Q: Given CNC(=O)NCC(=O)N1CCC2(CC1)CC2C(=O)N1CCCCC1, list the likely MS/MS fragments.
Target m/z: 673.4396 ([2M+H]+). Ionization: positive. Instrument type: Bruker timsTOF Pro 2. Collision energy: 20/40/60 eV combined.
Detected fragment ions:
strong (>30%): 223.1806 [C13H23N2O+] 280.2028 [C15H26N3O2+] 337.2236 [C17H29N4O3+]
medium (5-30%): 86.0973 [C5H12N+] 306.1807 [C16H24N3O3+]
weak (<5%): 96.0801 [C6H10N+] 138.0941
Collision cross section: 261.7
